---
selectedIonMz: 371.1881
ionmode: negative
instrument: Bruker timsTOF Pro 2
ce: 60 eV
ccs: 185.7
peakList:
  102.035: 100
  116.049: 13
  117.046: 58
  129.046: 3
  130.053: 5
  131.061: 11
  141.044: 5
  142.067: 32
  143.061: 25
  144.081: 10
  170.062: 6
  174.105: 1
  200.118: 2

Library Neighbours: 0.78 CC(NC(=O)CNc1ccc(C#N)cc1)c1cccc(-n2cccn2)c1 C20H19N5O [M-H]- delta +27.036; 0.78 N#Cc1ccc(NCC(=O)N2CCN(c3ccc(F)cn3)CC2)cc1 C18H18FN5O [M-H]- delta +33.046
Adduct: [M-H]-
Candidate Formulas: C23H24N4O (+1.0 ppm), C17H26F2N4O3 (-5.2 ppm), C12H32N6O3S2 (-6.3 ppm), C13H27F3N6OS (+9.3 ppm), C11H30ClN8O2P (+9.6 ppm); 61 CHNOPSFCl formulas within 10 ppm
Formula: C23H24N4O
Precursor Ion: C23H23N4O-
Smiles: Cc1cccc2c(CC(=O)N3CCCN(c4ccccc4C#N)CC3)c[nH]c12
